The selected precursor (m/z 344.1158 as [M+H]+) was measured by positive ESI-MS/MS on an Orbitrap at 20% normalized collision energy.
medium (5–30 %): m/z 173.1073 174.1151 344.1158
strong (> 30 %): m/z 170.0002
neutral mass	343.1088
formula	C18H18ClN3O2
rdbe	11
smiles	COc1ncc(C(=O)N2CCN(C3CC3)c3ccccc32)cc1Cl
